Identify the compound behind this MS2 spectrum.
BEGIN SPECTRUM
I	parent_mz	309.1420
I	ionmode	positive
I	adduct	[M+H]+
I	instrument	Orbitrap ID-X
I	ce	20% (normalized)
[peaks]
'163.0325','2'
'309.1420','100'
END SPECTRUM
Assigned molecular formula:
C19H20N2S
What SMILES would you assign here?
CC(C)C1CN2C(=NC1c1ccccc1)Sc1ccccc12
